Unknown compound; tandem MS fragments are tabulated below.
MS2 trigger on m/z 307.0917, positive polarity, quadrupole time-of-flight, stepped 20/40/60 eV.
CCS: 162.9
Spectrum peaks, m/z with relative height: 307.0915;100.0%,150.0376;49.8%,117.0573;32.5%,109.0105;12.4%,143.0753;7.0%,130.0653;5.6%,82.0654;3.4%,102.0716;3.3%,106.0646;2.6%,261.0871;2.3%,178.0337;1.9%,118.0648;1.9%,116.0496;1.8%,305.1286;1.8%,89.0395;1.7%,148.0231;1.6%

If [M+H-H2O]+ is correct, the neutral compound is 307.0917 + 17.0033 = 324.0950 Da.
Q: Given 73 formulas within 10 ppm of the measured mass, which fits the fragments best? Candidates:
C8H17FN8OS2 -0.3 ppm, 97%
C12H18F2N2O4S -1.7 ppm, 99%
C15H17FN2O3S +1.8 ppm, 99%
C12H15F3N2O5 +5.2 ppm, 99%
The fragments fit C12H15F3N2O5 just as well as C15H17FN2O3S, but the true formula is C15H17FN2O3S (+1.8 ppm, RDBE 8).
Can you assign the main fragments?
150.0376 C8H8NS+, loss of C7H8FNO2
130.0653 C9H8N+, loss of C6H8FNO2S
117.0573 C8H7N+, loss of C7H9FNO2S
109.0105 C6H5S+, loss of C9H11FN2O2
102.0716 C5H9FN+, loss of C10H7NO2S
82.0654 C5H8N+, loss of C10H8FNO2S
Pieces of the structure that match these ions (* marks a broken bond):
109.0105 *Sc1ccccc1*
102.0716 *CC1CC(F)CN1*
Note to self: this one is O=C1CSc2ccccc2N1CC(=O)N1CC(F)CC1CO, C15H17FN2O3S.
